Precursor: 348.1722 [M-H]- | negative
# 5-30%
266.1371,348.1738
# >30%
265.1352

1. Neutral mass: 349.1790
2. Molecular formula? C21H23N3O2
3. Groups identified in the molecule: amide, urea, benzene ring
4. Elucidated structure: O=C(Nc1cccc(C(=O)N2CC(Cc3ccccc3)C2)c1)NC1CC1
5. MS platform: Bruker timsTOF Pro 2
6. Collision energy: 20 eV
7. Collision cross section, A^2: 190.9
